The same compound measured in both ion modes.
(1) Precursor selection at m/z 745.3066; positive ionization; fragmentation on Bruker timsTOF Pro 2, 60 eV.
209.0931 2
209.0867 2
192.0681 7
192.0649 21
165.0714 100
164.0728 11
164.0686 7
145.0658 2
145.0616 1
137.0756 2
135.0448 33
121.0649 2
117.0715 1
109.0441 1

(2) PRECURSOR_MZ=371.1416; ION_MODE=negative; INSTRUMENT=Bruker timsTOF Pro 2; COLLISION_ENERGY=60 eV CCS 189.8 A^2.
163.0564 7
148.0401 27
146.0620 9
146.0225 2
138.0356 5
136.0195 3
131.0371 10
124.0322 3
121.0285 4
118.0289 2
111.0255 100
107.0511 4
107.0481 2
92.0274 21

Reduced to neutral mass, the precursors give 372.1497 from 745.3066 as [2M+H]+; 372.1489 from 371.1416 as [M-H]-.
Q: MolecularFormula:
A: C20H21FN2O4
Q: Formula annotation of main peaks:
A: from the [2M+H]+ precursor, 192.0649 C10H10NO3+; 165.0714 C10H10FO+
Q: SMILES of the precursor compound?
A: c12c(F)cccc1C(NC(=O)CNC(=O)c1cccc(OC)c1)CCCO2
Q: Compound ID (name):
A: N-(9-fluoro-2,3,4,5-tetrahydro-1-benzoxepin-5-yl)-2-[(3-methoxyphenyl)formamido]acetamide
